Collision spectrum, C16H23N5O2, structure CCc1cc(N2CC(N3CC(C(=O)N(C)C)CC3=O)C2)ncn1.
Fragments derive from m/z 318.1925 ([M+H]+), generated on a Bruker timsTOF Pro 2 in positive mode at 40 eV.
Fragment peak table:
72.0450=4 80.0501=3 107.0608=5 121.0656=4 122.0607=8 135.0922=4 136.0874=76 140.0710=14 147.0793=6 162.1029=100 166.0868=4 174.1032=6 191.1297=5 227.1298=6 300.1826=4 318.1928=3
